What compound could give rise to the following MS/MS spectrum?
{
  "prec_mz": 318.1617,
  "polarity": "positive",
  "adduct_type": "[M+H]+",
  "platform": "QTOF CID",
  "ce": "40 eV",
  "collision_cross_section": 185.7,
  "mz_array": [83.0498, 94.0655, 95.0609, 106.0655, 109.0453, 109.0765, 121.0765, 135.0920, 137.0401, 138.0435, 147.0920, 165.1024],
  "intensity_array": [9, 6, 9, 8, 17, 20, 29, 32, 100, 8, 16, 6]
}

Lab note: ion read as [M+H]+, so M = 318.1617 - 1.0073 = 317.1544 Da.
Elemental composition C17H20FN3O2 (+1.5 ppm, RDBE 9), picked from 30 formulas within 10 ppm.
Consistent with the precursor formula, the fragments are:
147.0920 C9H11N2+, loss of C8H10FNO2
137.0401 C8H6FO+, loss of C9H15N3O
135.0920 C8H11N2+, loss of C9H10FNO2
121.0765 C7H9N2+, loss of C10H12FNO2
109.0765 C6H9N2+, loss of C11H12FNO2
109.0453 C7H6F+, loss of C10H15N3O2; fluorobenzyl
106.0655 C7H8N+, loss of C10H13FN2O2
95.0609 C5H7N2+, loss of C12H14FNO2
83.0498 C5H7O+, loss of C12H14FN3O
This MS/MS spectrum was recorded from Cc1ccc(C(=O)NC2CCOC(c3cnn(C)c3)C2)cc1F, which has the formula C17H20FN3O2.
